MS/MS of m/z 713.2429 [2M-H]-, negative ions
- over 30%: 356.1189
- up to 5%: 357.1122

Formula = C17H19N5O2S
Fragments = 356.1189 C17H18N5O2S-
Rdbe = 11
Instrument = Bruker timsTOF Pro 2
Collision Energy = 20 eV
Ccs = 252.1
